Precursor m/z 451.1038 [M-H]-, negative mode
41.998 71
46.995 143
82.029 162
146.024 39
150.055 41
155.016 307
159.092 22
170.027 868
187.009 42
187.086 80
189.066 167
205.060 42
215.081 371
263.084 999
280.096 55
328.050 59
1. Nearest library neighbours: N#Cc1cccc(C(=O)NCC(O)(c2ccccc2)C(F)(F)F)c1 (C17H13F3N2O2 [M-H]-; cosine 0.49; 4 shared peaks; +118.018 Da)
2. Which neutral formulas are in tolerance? C20H16F4N4O4 (+0.7 ppm), C20H25ClN4O2S2 (+0.7 ppm), C10H22F5N4O8P (+3.4 ppm), C19H27Cl2F5S (-4.4 ppm); 176 CHNOPSFCl formulas within 5 ppm
3. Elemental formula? C20H25ClN4O2S2
4. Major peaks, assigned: 46.995 CH3S-; 41.998 CNO-
5. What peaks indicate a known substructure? 41.998 = cyanate
6. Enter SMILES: CCCSc1ncc(Cl)c(C(=O)NC(CCSC)C(=O)Nc2ccc(C)cc2)n1
7. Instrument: Orbitrap ID-X
8. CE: NCE 30%
